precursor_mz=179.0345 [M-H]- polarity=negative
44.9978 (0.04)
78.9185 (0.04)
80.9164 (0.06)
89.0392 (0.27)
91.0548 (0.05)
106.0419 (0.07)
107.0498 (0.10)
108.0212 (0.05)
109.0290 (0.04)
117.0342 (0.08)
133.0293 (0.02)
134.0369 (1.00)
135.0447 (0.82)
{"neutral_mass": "180.0423", "candidate_formulas": "C7H10F2OS (-1.5 ppm), C4H9ClN4O2 (+2.1 ppm), C9H8O4 (-2.7 ppm); 4 CHNOPSFCl formulas within 5 ppm", "formula": "C9H8O4", "precursor_ion": "C9H7O4-", "smiles": "O=C(O)C=Cc1ccc(O)c(O)c1", "name": "caffeic acid", "reported_from": "Vitis vinifera, Olea europaea and 433 more", "instrument": "Orbitrap ID-X", "collision_energy": "NCE 60%"}
